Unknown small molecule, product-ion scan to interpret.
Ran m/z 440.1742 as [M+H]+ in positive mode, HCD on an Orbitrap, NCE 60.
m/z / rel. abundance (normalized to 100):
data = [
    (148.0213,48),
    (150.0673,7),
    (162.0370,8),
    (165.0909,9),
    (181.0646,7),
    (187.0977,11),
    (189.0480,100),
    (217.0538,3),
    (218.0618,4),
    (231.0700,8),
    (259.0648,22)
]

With [M+H]+ as the ion type, we get M = 440.1742 - 1.0073 = 439.1669.
Candidates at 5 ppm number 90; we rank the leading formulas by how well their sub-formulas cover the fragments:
C17H26ClN9OS -0.1 ppm, 100%
C16H26N9O2PS +0.3 ppm, 100%
C22H25N5O3S -2.0 ppm, 100%
C13H27FN9O3PS -2.3 ppm, 96%
Fragment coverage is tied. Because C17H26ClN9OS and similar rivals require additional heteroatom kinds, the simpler C22H25N5O3S is chosen (-2.0 ppm; RDBE 13).
Main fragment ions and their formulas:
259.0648 C12H11N4OS+, loss of C10H15NO2
231.0700 C11H11N4S+, loss of C11H15NO3
218.0618 C10H10N4S+, loss of C12H16NO3
217.0538 C10H9N4S+, loss of C12H17NO3
187.0977 C10H11N4+, loss of C12H15NO3S
165.0909 C10H13O2+, loss of C12H13N5OS
Structural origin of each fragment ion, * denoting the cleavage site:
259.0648 *C(=O)CSc1nnc2n1CCN2c1ccccc1
231.0700 *CSc1nnc2n1CCN2c1ccccc1
218.0618 *Sc1nnc2n1CCN2c1ccccc1
217.0538 *Sc1nnc2n1CCN2c1ccccc1
Compound: COc1ccc(CCNC(=O)CSc2nnc3n2CCN3c2ccccc2)cc1OC; Formula: C22H25N5O3S
